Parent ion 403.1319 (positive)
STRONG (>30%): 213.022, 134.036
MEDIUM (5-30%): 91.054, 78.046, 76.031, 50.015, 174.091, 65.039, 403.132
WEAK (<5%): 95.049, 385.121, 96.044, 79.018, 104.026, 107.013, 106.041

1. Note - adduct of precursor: [M+H]+
2. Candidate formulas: C20H22N2O5S (-0.8 ppm), C23H27ClS2 (+0.9 ppm), C9H22ClF3N6O6 (+1.2 ppm), C13H24F6N2OS2 (+3.0 ppm); 91 CHNOPSFCl formulas within 5 ppm
3. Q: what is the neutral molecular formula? C20H22N2O5S
4. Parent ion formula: C20H23N2O5S+
5. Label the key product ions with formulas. 213.022 C9H9O4S+; 134.036 C8H6O2+; 91.054 C7H7+
6. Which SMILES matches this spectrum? COc1ccc(S(C)(=O)=O)cc1C(=O)NC1CCN(Cc2ccccc2)C1=O
7. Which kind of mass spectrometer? Orbitrap ID-X, MSn scans merged into one pseudo-MS2
8. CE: NCE 20/30/40/60 merged
